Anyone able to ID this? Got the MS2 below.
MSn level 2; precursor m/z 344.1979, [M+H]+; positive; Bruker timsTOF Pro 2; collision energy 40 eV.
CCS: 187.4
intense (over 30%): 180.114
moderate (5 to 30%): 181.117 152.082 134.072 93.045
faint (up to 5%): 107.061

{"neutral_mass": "343.1896", "precursor_ion": "C19H26N3O3+", "fragments": "180.114 C9H14N3O+, 152.082 C7H10N3O+, 93.045 C5H5N2+", "formula": "C19H25N3O3", "groups": "furan, pyrimidine", "smiles": "CCOCc1nc(C)cc(N2CC3(CCOCC3)C2c2ccco2)n1"}
